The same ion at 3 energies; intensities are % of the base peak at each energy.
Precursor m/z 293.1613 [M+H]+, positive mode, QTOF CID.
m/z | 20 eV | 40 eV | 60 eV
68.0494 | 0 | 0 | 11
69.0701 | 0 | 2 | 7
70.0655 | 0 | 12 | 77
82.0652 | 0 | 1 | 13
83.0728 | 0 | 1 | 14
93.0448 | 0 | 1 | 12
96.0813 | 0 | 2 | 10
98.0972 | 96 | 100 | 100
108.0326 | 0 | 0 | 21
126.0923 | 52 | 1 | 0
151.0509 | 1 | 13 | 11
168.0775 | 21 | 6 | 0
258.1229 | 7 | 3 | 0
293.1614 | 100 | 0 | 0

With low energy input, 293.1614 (C14H21N4O3+) is the prominent product ion; with high energy input, 98.0972 (C6H12N+) is.
fragments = 168.0775 C7H10N3O2+; 151.0509 C7H7N2O2+; 126.0923 C7H12NO+; 108.0326 C5H4N2O+; 98.0972 C6H12N+; 93.0448 C5H5N2+; 83.0728 C5H9N+; 82.0652 C5H8N+
formula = C14H20N4O3
smiles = COc1ncc(NC(=O)C2(C)CCCNC2)cc1C(N)=O
